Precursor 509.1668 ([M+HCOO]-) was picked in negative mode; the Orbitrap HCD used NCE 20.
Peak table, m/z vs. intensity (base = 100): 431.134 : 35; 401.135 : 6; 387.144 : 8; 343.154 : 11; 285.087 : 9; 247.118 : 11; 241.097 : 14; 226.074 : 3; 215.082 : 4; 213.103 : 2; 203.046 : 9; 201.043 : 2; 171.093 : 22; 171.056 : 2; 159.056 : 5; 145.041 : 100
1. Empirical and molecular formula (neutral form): C24H24N4O6
2. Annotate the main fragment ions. 241.097 C14H13N2O2-; 171.093 C11H11N2-; 145.041 C8H5N2O-
3. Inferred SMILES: COC(=O)C(CC1(O)c2ccccc2N2C(=O)C(C)(C)N(O)C21)n1cnc2ccccc2c1=O
4. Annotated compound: Tryptoquivaline R
